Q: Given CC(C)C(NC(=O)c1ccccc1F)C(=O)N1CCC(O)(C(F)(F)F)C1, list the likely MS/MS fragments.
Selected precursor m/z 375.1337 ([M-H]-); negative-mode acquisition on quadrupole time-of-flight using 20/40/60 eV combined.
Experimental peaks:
Mass, Rel. Int.
305.1312, 1.00
209.0936, 0.21
285.1252, 0.10
220.0781, 0.06
375.1337, 0.06
174.0922, 0.05
95.0307, 0.03
68.9961, 0.03
134.0407, 0.03
166.0383, 0.02
CCS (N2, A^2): 179.8
